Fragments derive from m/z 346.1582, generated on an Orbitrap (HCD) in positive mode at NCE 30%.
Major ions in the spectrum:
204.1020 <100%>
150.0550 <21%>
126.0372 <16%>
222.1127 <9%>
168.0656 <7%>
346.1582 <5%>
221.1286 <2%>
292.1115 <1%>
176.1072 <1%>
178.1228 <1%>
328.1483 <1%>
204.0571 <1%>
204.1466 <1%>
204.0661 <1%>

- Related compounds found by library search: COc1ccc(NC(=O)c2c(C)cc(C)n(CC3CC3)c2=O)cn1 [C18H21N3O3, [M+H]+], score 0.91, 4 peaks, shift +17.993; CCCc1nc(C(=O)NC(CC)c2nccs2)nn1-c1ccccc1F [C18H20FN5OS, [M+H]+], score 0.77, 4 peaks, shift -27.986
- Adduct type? [M+H]+
- What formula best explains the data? C18H23N3O2S
- Fragmentation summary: 204.1020 C12H14NO2+, 150.0550 C8H8NO2+, 126.0372 C6H8NS+
- Resolved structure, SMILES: Cc1nc(CCNC(=O)c2c(C)cc(C)n(CC3CC3)c2=O)cs1
